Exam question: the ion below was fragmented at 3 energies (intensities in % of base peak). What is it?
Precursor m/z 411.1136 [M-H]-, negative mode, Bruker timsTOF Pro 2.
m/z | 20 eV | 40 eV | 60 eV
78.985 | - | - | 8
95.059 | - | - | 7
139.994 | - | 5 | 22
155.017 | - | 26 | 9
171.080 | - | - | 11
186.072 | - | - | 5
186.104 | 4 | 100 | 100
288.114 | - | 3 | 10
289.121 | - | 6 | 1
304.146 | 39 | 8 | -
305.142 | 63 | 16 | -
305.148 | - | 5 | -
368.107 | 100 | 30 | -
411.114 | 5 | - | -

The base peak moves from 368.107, C19H18N3O3S-, at the lowest energy to 186.104, C11H12N3-, at the highest.
Q: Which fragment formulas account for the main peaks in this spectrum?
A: 368.107 C19H18N3O3S-; 186.104 C11H12N3-; 155.017 C7H7O2S-
Q: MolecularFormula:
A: C20H20N4O4S
Q: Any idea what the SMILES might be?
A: Cc1cc(C)n(-c2cccc(NC(=O)c3ccc(S(=O)(=O)CC(N)=O)cc3)c2)n1
